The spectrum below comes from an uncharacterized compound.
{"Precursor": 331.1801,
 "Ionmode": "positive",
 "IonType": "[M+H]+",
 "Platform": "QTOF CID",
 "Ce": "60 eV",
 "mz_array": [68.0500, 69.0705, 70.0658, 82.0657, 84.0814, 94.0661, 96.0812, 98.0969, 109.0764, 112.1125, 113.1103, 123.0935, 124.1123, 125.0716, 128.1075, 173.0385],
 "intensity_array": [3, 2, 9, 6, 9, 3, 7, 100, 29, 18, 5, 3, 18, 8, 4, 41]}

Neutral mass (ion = [M+H]+): 331.1801 - 1.0073 = 330.1728 Da.
formula_candidates=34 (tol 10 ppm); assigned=C14H26N4O3S; error=+0.8 ppm; rdbe=4
Interpretation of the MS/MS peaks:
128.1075 C7H14NO+, loss of C7H13N3O2S
124.1123 C8H14N+, loss of C6H13N3O3S
112.1125 C7H14N+, loss of C7H13N3O3S
109.0764 C6H9N2+, loss of C8H18N2O3S
98.0969 C6H12N+, loss of C8H15N3O3S
96.0812 C6H10N+, loss of C8H17N3O3S
84.0814 C5H10N+, loss of C9H17N3O3S; tetrahydropyridinium (piperidine type)
82.0657 C5H8N+, loss of C9H19N3O3S
70.0658 C4H8N+, loss of C10H19N3O3S
Spectrum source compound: Cc1nn(C)c(C)c1S(=O)(=O)NCC(O)CN1CCCCC1, C14H26N4O3S.
